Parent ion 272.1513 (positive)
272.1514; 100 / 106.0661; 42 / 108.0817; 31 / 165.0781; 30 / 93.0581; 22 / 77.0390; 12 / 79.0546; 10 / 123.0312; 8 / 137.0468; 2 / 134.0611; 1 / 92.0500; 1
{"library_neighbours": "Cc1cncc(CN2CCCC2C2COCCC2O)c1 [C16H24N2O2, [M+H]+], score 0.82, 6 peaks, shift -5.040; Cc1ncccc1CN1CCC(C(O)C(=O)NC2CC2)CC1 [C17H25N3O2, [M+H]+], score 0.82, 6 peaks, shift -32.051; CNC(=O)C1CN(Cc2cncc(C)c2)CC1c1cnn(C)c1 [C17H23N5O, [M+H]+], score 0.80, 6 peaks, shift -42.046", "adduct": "[M+H]+", "neutral_mass": "271.1433", "formula": "C14H17N5O", "fragments": "165.0781 C7H9N4O+; 123.0312 C4H3N4O+; 108.0817 C7H10N+; 106.0661 C7H8N+; 93.0581 C6H7N+; 77.0390 C6H5+", "smiles": "CCc1ccnc(C(=O)Nc2nnc3n2CCCC3)c1", "name": "4-ethyl-N-{5H,6H,7H,8H-[1,2,4]triazolo[4,3-a]pyridin-3-yl}pyridine-2-carboxamide", "instrument": "Bruker timsTOF Pro 2", "collision_energy": "20/40/60 eV combined", "ccs": "164.3"}
